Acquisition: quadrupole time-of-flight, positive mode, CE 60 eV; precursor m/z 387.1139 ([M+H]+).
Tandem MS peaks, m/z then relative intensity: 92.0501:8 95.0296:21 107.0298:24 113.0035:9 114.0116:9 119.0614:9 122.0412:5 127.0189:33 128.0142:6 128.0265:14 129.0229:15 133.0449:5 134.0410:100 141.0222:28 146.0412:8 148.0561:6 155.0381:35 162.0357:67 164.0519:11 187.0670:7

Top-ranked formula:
C18H16ClFN6O
Major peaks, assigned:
95.0296 C6H4F+
Compound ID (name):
1-(3-chloropyridin-4-yl)-4-[1-(4-fluorophenyl)-1H-1,2,3-triazole-4-carbonyl]piperazine
Candidate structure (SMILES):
O=C(c1cn(-c2ccc(F)cc2)nn1)N1CCN(c2ccncc2Cl)CC1
